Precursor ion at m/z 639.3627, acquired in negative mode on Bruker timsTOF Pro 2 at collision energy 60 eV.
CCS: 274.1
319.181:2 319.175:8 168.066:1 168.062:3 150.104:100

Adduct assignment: [2M-H]-
What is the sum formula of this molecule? C16H24N4O3
Deduced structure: CC(C)(C)c1ncc(NC(=O)NC2CCC(C(=O)O)CC2)cn1
